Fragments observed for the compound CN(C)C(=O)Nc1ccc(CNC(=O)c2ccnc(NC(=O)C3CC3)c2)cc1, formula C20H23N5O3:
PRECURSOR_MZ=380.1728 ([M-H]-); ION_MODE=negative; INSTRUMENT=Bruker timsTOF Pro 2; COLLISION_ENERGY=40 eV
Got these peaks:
tall [above 30% of base peak]: [93.047 [C5H5N2-]	161.072 [C9H9N2O-]]
medium [5-30%]: [163.089 [C9H11N2O-]	204.078 [C10H10N3O2-]]
Ion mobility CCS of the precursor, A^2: 205.1
